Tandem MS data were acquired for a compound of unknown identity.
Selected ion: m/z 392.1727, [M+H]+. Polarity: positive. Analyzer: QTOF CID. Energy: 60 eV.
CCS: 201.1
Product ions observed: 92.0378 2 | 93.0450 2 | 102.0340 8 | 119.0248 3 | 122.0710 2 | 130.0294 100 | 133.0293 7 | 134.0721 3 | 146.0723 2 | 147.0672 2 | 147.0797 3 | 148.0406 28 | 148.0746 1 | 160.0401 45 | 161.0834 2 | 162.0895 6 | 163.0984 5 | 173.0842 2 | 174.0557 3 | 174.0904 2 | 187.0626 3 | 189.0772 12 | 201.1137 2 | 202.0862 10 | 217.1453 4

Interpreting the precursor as [M+H]+ gives M = 392.1727 - 1.0073, i.e. 391.1654 Da.
Within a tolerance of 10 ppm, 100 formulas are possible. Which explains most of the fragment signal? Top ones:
C18H22FN5O4 -0.4 ppm, 100%
C19H26N3O4P -1.7 ppm, 100%
C20H26ClN3O3 -2.2 ppm, 100%
C12H23FN9O3P +2.2 ppm, 100%
C21H21N5O3 +2.5 ppm, 100%
Rather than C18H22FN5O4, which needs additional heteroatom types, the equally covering C21H21N5O3 is selected (+2.5 ppm, RDBE 14).
Fragment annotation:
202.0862 C12H12NO2+, loss of C9H10N4O
189.0772 C9H9N4O+, loss of C12H13NO2
163.0984 C8H11N4+, loss of C13H11NO3
162.0895 C10H12NO+, loss of C11H10N4O2
160.0401 C9H6NO2+, loss of C12H16N4O
148.0406 C8H6NO2+, loss of C13H16N4O
133.0293 C8H5O2+, loss of C13H17N5O
130.0294 C8H4NO+, loss of C13H18N4O2
102.0340 C7H4N+, loss of C14H18N4O3
Likely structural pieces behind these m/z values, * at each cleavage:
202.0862 *C(C(C)C)N1C(=O)c2ccccc2C1=O
189.0772 *C(=O)Nc1cnc2c(c1)c(C)nn2C
163.0984 *Nc1cnc2c(c1)c(C)nn2C
160.0401 *C(*)N1C(=O)c2ccccc2C1=O
Everything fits Cc1nn(C)c2ncc(NC(=O)C(C(C)C)N3C(=O)c4ccccc4C3=O)cc12, a C21H21N5O3 molecule.
